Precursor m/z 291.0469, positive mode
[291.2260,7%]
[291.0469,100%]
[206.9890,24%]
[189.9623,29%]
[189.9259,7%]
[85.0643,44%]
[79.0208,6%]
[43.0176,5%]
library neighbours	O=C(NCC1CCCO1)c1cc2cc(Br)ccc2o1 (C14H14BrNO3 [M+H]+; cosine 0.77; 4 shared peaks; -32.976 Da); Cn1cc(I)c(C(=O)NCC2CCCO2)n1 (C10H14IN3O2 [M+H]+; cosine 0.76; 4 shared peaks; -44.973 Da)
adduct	[M+H]+
candidate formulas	C10H14N2O4S2 (+0.4 ppm), C8H8F2N6O2S (-0.4 ppm), C18H10O2S (-1.8 ppm), C15H8F2O4 (+1.9 ppm); 28 CHNOPSFCl formulas within 5 ppm
formula	C10H14N2O4S2
fragments	206.9890 C5H7N2O3S2+; 189.9623 C5H4NO3S2+; 85.0643 C5H9O+; 43.0176 C2H3O+
smiles	CC1(NC(=O)c2csc(S(N)(=O)=O)c2)CCOC1
instrument	Orbitrap ID-X
collision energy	20% (normalized)
